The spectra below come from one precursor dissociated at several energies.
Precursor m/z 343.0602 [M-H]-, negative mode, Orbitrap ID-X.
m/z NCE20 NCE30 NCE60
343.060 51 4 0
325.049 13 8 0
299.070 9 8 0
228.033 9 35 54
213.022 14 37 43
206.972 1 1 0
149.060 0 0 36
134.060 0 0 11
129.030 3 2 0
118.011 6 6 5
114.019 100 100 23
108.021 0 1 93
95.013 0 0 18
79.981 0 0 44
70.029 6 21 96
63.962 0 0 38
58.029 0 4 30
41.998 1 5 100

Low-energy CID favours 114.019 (C4H4NO3-), whereas high-energy CID favours 41.998 (CNO-).
Label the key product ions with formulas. 325.049 C13H13N2O6S-, 228.033 C9H10NO4S-, 213.022 C9H9O4S-, 149.060 C9H9O2-, 114.019 C4H4NO3-, 108.021 C6H4O2-, 79.981 H2NO2S-, 70.029 C3H4NO-
Molecular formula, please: C13H16N2O7S
Give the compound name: (2S)-3-carbamoyl-2-(3,4-dihydro-2H-1,5-benzodioxepine-7-sulfonamido)propanoic acid
Which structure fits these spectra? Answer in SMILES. NC(=O)CC(NS(=O)(=O)c1ccc2c(c1)OCCCO2)C(=O)O
